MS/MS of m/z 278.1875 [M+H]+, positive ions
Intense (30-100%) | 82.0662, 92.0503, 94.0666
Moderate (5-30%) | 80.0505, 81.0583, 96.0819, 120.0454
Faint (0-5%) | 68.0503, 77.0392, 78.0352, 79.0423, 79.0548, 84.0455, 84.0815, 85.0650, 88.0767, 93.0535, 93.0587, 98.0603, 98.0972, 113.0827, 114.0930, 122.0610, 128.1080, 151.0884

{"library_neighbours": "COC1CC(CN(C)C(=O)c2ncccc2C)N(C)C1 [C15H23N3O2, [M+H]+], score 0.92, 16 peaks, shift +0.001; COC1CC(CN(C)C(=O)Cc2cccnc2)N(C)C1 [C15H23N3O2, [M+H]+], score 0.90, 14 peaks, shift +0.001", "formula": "C15H23N3O2", "fragments": "94.0666 C6H8N+, 92.0503 C6H6N+, 82.0662 C5H8N+", "groups": "amide, methoxy, tertiary amine, pyridine, pyrrolidine", "smiles": "COC1CC(CN(C)C(=O)c2cncc(C)c2)N(C)C1", "name": "N-{[(2S,4S)-4-methoxy-1-methylpyrrolidin-2-yl]methyl}-N,5-dimethylpyridine-3-carboxamide", "instrument": "Bruker timsTOF Pro 2", "collision_energy": "60 eV"}
